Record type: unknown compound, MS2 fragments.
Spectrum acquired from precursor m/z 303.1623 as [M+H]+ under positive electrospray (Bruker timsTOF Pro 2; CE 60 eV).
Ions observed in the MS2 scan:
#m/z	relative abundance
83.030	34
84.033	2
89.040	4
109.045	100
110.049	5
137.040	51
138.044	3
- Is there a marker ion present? 109.045 = fluorobenzyl
- What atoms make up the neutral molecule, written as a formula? C16H19FN4O
- Structural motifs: amide; benzene ring; piperidine; aryl fluoride
- In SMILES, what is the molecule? Cc1cccc(C(=O)N2CCC(Cn3cncn3)CC2)c1F
- Proposed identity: 1-(2-fluoro-3-methylbenzoyl)-4-[(1H-1,2,4-triazol-1-yl)methyl]piperidine
